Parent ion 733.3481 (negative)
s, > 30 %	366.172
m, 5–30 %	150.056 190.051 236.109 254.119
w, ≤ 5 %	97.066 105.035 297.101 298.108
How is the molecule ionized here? [2M-H]-
Give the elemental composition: C22H25NO4
Hydrogen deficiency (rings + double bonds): 11
Annotation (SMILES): O=C(O)c1cccc(CCNC(=O)C(OC2CCCC2)c2ccccc2)c1
Give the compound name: 3-{2-[2-(cyclopentyloxy)-2-phenylacetamido]ethyl}benzoic acid
MS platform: Bruker timsTOF Pro 2
Energy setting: 60 eV
CCS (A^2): 271.2
